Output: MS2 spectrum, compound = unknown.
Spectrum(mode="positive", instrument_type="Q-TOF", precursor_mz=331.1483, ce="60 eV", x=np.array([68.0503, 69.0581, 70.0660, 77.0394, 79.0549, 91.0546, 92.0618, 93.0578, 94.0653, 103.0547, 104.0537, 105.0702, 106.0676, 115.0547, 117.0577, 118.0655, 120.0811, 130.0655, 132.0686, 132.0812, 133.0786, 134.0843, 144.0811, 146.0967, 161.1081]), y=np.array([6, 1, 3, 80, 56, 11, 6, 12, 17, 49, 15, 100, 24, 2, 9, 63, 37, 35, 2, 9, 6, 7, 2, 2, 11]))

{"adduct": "[M+H]+", "formula": "C18H22N2O2S", "smiles": "c1(S(=O)(=O)N2CCC(Nc3ccccc3)C2)ccc(C)c(C)c1"}
